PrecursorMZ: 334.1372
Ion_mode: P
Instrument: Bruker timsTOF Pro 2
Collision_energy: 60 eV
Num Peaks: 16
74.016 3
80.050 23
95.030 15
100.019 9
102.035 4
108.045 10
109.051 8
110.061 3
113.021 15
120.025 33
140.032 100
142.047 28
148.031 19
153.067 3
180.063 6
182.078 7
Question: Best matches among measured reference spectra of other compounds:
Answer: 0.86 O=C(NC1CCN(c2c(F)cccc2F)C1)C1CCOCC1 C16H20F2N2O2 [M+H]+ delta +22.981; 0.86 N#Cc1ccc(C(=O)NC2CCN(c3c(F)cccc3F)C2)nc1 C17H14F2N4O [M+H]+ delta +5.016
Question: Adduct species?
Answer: [M+H]+
Question: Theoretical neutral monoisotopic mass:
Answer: 333.1289
Question: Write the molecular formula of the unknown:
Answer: C17H17F2N3O2
Question: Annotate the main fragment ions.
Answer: 142.047 C7H6F2N+; 140.032 C7H4F2N+; 120.025 C7H3FN+; 113.021 C6H3F2+; 108.045 C6H6NO+
Question: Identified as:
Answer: N-[1-(2,6-difluorophenyl)pyrrolidin-3-yl]-1-methyl-2-oxo-1,2-dihydropyridine-4-carboxamide
Question: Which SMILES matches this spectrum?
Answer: c1cc(C(=O)NC2CCN(c3c(F)cccc3F)C2)cc(=O)n1C
